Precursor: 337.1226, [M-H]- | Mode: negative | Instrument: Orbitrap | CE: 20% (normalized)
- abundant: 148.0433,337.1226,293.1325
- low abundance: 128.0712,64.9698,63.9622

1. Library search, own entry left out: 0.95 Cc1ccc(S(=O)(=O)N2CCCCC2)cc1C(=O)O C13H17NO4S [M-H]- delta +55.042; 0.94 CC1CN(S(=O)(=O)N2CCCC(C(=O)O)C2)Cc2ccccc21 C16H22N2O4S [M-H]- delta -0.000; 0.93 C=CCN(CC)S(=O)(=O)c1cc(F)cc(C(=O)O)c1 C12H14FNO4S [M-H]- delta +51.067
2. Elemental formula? C16H22N2O4S
3. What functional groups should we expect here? carboxylic acid, sulfonamide, benzene ring, piperidine
4. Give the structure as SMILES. O=C(O)C1CCCN(S(=O)(=O)N(Cc2ccccc2)C2CC2)C1
